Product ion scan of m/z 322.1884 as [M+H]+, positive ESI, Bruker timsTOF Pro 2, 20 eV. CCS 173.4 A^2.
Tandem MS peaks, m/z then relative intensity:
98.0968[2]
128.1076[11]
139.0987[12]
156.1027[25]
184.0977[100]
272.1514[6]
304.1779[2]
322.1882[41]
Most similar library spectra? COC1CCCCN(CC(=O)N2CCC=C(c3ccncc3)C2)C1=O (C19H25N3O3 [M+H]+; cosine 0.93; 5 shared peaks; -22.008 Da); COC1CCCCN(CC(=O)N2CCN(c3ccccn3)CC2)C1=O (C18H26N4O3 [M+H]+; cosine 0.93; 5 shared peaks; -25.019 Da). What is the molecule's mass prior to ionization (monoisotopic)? 321.1801. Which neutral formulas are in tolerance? C15H23N5O3 (+3.2 ppm), C13H20FN9 (-4.5 ppm), C15H23F4N3 (-5.3 ppm), C10H24ClN9O (+5.9 ppm); 17 CHNOPSFCl formulas within 10 ppm. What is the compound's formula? C15H23N5O3. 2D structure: COC1CCCCN(CC(=O)NCc2nncn2C2CC2)C1=O.
